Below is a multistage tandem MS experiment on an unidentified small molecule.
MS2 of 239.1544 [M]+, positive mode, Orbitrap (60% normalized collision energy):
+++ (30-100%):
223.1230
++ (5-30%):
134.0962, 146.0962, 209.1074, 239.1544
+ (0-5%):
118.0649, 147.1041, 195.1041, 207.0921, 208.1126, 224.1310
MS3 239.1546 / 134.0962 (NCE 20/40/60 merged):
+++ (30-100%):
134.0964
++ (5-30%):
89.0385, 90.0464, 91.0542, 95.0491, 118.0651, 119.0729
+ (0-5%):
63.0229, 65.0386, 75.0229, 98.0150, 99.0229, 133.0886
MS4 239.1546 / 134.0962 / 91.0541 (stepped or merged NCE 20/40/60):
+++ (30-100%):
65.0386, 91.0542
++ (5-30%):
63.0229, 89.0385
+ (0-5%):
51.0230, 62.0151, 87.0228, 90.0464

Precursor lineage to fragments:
C16H19N2+, minus C7H7N gives C9H12N+, minus C2H5N gives C7H7+
Composition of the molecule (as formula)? C16H19N2+
Annotated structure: c1cc(C=Cc2cccc[n+]2C)ccc1N(C)C
